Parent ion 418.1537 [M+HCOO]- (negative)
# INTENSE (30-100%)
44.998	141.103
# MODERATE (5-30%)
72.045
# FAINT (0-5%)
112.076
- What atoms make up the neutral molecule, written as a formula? C20H24ClN3O2
- Interpreted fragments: 141.103 C7H13N2O-; 72.045 C3H6NO-
- Please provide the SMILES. C(=O)(NC(C)c1ccc(Cl)c2ccccc12)N1CCCC(C(=O)NC)C1
- MS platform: Orbitrap ID-X
- Which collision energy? NCE 60%
